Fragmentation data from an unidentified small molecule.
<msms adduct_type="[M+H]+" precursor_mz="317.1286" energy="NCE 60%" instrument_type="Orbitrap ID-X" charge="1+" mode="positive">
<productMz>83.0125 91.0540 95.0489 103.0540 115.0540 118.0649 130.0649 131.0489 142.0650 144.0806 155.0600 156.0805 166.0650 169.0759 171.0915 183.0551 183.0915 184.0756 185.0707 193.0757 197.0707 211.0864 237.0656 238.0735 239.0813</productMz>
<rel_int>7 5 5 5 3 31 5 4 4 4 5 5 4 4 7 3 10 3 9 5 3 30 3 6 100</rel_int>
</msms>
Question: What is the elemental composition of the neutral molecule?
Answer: C20H16N2O2
Question: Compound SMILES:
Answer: Cc1c(C#N)c(O)c(Cc2ccccc2)c(=O)n1-c1ccccc1
